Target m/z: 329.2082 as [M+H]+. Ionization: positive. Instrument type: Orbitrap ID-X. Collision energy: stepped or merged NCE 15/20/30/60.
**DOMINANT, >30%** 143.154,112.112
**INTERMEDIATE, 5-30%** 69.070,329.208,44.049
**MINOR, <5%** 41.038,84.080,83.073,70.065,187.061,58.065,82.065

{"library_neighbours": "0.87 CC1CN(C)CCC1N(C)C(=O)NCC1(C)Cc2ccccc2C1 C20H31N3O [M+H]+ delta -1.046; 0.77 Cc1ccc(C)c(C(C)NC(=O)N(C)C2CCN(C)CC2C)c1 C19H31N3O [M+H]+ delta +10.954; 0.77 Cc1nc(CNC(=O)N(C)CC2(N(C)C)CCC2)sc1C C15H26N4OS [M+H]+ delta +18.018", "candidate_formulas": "C17H24N6O (-0.7 ppm), C9H28N8O3S (+1.3 ppm), C12H24F4N6 (+3.2 ppm), C16H28N2O5 (+3.4 ppm), C14H30F2N2O2S (+4.0 ppm); 12 CHNOPSFCl formulas within 5 ppm", "formula": "C17H24N6O", "diagnostic_ions": "84.080 = tetrahydropyridinium (piperidine type)", "rdbe": "9", "smiles": "CC1CN(C)CCC1N(C)C(=O)Nc1cnn(-c2ccccc2)n1"}
